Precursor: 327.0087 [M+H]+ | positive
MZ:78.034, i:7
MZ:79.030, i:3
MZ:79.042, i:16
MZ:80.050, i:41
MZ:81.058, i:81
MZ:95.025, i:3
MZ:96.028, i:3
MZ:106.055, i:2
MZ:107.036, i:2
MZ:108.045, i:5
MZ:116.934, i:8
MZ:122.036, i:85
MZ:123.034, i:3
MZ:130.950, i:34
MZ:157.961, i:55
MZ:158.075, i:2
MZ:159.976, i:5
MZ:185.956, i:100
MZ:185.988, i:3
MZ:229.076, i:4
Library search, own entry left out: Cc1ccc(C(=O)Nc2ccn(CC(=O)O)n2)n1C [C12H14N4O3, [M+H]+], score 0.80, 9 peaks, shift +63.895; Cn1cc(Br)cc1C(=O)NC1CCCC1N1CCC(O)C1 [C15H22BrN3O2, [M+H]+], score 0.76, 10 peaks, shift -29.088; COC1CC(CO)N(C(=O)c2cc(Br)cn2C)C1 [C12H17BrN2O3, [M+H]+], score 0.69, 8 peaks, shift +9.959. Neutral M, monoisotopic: 326.0015. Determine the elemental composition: C11H11BrN4O3. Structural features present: carboxylic acid; amide; pyrazole; aryl bromide. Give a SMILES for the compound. Cn1cc(Br)cc1C(=O)Nc1ccn(CC(=O)O)n1. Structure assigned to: 2-[3-(4-bromo-1-methyl-1H-pyrrole-2-amido)-1H-pyrazol-1-yl]acetic acid. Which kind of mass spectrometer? Bruker timsTOF Pro 2. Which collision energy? 60 eV. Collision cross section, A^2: 168.1.
